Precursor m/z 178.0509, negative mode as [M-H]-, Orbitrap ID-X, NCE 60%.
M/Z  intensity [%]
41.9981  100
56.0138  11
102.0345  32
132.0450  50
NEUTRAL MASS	179.0582
PRECURSOR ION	C9H8NO3-
FRAGMENTS	132.0450 C8H6NO-; 102.0345 C7H4N-; 41.9981 CNO-
FORMULA	C9H9NO3
CLASS	Benzene and substituted derivatives / Benzoic acids and derivatives
NP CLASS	Amino acids and Peptides > Small peptides
SMILES	O=C(O)CNC(=O)c1ccccc1
NAME	Hippuric acid
